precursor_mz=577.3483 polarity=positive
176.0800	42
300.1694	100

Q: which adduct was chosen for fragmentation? [2M+Na]+. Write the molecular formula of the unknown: C15H23N3O2. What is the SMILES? CC(C)n1ccc(C(=O)NC2(C3CC3)CCOCC2)n1. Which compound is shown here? N-(4-cyclopropyloxan-4-yl)-1-(propan-2-yl)-1H-pyrazole-3-carboxamide. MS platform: Bruker timsTOF Pro 2. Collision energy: 60 eV. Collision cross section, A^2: 244.0.
